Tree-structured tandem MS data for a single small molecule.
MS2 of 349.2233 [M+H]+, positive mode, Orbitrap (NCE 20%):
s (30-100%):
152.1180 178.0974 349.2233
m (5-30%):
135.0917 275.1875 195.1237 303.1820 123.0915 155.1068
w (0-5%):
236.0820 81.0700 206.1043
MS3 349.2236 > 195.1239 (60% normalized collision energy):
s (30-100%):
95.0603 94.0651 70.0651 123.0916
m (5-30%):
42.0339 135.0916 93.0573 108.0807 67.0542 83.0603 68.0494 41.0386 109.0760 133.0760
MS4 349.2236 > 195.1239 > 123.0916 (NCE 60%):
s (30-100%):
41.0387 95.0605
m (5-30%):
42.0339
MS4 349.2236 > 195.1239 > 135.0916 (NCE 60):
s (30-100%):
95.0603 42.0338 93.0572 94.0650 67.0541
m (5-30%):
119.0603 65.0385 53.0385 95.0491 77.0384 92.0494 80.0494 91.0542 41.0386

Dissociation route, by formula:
C18H29N4O3+ -(C9H14O2)-> C9H15N4O+ -(C2H4N2O)-> C7H11N2+
C18H29N4O3+ -(C9H14O2)-> C9H15N4O+ -(CH4N2O)-> C8H11N2+
Formula	C18H28N4O3
Smiles	CCOC(=O)C1CCC(NC(=O)N2CCC(c3cnn(C)c3)C2)CC1
